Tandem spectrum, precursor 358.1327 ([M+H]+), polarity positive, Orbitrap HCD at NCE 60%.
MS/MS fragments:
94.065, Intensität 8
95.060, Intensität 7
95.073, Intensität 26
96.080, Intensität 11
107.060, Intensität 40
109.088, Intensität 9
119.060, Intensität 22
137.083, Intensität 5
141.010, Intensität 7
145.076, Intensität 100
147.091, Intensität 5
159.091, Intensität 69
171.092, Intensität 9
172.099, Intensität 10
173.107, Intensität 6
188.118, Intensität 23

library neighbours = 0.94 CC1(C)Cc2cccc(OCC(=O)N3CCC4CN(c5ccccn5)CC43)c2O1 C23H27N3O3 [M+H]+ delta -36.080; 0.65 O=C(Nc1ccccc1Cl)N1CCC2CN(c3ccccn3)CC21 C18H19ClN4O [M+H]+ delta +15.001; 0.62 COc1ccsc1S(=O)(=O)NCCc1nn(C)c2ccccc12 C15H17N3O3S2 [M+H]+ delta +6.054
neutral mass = 357.1244
formula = C19H20ClN3O2
smiles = O=C(COc1ccc(Cl)cc1)N1CCC2CN(c3ccccn3)CC21
